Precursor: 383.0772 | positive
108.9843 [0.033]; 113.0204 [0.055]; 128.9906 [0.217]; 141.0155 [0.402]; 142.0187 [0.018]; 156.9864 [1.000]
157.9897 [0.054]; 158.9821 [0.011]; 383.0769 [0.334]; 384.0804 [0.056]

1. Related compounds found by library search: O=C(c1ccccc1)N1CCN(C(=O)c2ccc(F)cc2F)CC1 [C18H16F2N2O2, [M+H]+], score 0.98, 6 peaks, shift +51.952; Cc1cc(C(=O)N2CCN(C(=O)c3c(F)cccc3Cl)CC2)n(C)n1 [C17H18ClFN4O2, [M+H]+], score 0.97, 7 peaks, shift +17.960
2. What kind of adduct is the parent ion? [M+H]+
3. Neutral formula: C18H14ClF3N2O2
4. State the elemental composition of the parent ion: C18H15ClF3N2O2+
5. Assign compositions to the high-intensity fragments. 108.9843 C6H2Cl+
6. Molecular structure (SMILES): Fc1cccc(C(=O)N2CCN(C(=O)c3c(F)cccc3F)CC2)c1Cl
7. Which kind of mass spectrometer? Bruker timsTOF Pro 2
8. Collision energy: stepped 20/40/60 eV
9. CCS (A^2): 183.9
